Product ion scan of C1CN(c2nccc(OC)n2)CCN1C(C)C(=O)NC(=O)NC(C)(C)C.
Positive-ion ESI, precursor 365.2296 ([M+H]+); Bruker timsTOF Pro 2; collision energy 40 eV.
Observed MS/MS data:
major (>30%) at m/z 152.082 221.140 178.098.
moderate (5-30%) at m/z 292.141.
minor (<5%) at m/z 96.081 126.067.
